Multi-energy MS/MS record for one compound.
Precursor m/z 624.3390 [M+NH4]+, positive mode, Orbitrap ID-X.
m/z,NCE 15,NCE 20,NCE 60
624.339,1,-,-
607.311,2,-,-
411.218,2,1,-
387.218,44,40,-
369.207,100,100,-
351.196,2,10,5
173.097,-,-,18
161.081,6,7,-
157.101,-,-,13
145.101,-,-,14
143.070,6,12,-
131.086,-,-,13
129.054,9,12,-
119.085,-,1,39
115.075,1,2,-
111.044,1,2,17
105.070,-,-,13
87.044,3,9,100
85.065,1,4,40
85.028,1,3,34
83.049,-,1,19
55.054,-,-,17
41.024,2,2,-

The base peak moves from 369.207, C23H29O4+, at the lowest energy to 87.044, C4H7O2+, at the highest.
1. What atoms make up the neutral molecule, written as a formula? C32H46O11
2. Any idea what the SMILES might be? COC1C(O)C(C)OC(OC2C=C3C(OC(C)=O)CC4(O)C(CCC5(C)C(C6=CC(=O)OC6)CCC54O)C3(C)CC2)C1O
